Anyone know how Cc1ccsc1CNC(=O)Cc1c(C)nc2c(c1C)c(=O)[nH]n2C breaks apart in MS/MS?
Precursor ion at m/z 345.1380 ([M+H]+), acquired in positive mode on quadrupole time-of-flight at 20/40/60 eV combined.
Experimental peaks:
STRONG [> 30 %]: 345.1386 [C17H21N4O2S+], 111.0273 [C6H7S+], 190.0984 [C10H12N3O+]. MEDIUM [5–30 %]: 218.0930 [C11H12N3O2+], 176.0820 [C9H10N3O+], 175.0749, 235.1196 [C11H15N4O2+], 120.0815, 219.0899. WEAK [≤ 5 %]: 247.1191 [C12H15N4O2+], 77.0389, 113.0231, 217.0851 [C11H11N3O2+].
Collision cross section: 186.8
